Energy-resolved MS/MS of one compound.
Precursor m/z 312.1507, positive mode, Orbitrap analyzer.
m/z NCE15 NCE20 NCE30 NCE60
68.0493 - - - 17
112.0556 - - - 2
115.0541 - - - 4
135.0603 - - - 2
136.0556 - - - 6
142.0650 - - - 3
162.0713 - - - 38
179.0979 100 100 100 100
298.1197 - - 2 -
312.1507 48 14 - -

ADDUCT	[M+H]+
FRAGMENTS	179.0979 C10H12FN2+; 162.0713 C10H9FN+; 68.0493 C4H6N+
FORMULA	C18H18FN3O
SMILES	Cc1cccc(NC(=O)N(C2=NCCC2)c2cccc(F)c2)c1
